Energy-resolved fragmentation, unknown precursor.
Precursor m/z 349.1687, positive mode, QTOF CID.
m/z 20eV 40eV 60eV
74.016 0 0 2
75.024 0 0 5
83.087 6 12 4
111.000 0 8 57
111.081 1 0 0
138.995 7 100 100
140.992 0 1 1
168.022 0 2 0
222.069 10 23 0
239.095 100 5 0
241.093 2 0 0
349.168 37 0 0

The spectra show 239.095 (C12H16ClN2O+) as the strongest signal at low energy, with 138.995 (C7H4ClO+) taking its place at high energy.
ADDUCT	[M+H]+
FRAGMENTS	239.095 C12H16ClN2O+, 222.069 C12H13ClNO+, 138.995 C7H4ClO+, 111.000 C6H4Cl+, 83.087 C6H11+
FORMULA	C19H25ClN2O2
SMILES	O=C(NC1CCN(C(=O)c2ccccc2Cl)CC1)C1CCCCC1
